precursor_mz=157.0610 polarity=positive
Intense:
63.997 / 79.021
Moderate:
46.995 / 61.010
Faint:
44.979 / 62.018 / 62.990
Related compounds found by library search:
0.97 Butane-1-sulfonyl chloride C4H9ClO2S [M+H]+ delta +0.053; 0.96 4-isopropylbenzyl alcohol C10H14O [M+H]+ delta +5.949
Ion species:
[M+H]+
Neutral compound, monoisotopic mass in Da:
156.0535
Give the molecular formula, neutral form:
C6H8N2O3
Instrument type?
Orbitrap ID-X
Collision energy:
stepped or merged NCE 15/20/60
